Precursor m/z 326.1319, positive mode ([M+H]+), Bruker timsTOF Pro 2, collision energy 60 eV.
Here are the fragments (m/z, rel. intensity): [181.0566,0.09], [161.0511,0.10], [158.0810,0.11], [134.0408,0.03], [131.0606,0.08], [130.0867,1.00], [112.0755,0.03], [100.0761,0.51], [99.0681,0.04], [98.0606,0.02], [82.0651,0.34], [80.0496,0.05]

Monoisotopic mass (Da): 325.1238
Precursor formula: C15H18F2N3O3+
Propose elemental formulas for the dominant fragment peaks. 130.0867 C6H12NO2+; 100.0761 C5H10NO+; 82.0651 C5H8N+
Any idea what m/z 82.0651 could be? C5H8N+
Anyone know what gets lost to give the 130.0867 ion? C9H6F2N2O
Formula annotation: C15H17F2N3O3
What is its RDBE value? 8
Which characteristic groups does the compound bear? ester; alcohol; methoxy; tertiary amine; benzene ring; pyrrolidine; imidazole
Give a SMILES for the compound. COC(=O)C1CC(O)CN1Cc1nc2ccccc2n1C(F)F
